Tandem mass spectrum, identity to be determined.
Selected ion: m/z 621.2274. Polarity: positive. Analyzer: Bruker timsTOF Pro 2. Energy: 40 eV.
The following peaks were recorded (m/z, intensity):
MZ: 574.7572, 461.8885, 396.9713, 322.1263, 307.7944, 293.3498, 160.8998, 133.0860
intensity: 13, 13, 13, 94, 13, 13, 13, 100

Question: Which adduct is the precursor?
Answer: [2M+Na]+
Question: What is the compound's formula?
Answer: C15H17N5S
Question: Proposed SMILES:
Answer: CCn1ccnc1CSc1nnc(-c2ccc(C)cc2)[nH]1
